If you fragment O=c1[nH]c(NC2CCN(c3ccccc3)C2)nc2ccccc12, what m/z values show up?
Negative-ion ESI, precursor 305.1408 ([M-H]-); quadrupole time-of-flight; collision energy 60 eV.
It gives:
mz | 81.0460 | 92.0507 | 93.0456 | 106.0665 | 115.0298 | 117.0464 | 142.0412 | 158.0726 | 159.0572 | 160.0518 | 184.0521 | 186.1033 | 198.0664
INTENSITY | 166 | 376 | 34 | 32 | 84 | 999 | 264 | 47 | 39 | 471 | 135 | 34 | 23
